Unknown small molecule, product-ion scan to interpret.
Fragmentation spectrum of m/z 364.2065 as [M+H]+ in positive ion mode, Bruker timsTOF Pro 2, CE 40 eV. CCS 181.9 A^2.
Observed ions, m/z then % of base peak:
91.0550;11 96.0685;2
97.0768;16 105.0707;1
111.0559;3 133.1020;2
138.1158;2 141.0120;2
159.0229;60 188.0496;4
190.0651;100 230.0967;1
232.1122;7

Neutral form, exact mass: 363.1980
Any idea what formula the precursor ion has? C19H30N3O2S+
Peak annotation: 97.0768 C5H9N2+; 91.0550 C7H7+
Fragment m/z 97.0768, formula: C5H9N2+
Seeing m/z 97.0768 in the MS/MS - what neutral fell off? C14H21NO2S
Are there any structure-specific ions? 91.0550 = benzyl/tropylium
Proposed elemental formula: C19H29N3O2S
From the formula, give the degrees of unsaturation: 7
Functional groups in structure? sulfonamide; benzene ring; pyrazole
Translate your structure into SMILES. Cc1nn(C(C)C)c(C)c1S(=O)(=O)N(C)C(c1ccccc1)C(C)C
So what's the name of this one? N,3,5-trimethyl-N-(2-methyl-1-phenylpropyl)-1-(propan-2-yl)-1H-pyrazole-4-sulfonamide
